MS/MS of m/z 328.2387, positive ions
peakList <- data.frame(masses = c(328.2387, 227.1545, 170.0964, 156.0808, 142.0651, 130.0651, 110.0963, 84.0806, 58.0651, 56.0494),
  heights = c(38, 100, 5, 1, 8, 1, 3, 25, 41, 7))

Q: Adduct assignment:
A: [M+H]+
Q: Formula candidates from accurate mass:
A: C12H31ClFN7 (+0.2 ppm), C20H29N3O (+1.1 ppm), C18H34NO2P (-3.9 ppm), C10H30FN9S (-4.5 ppm), C19H34ClNO (-4.5 ppm); 7 CHNOPSFCl formulas within 5 ppm
Q: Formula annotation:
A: C20H29N3O
Q: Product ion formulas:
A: 227.1545 C15H19N2+; 84.0806 C5H10N+; 58.0651 C3H8N+
Q: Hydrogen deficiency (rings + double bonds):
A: 8
Q: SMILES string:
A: CCC(C)NC(=O)C(C)N1CCC(c2c[nH]c3ccccc23)CC1
Q: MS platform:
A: Orbitrap ID-X
Q: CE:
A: merged NCE 20/30/60
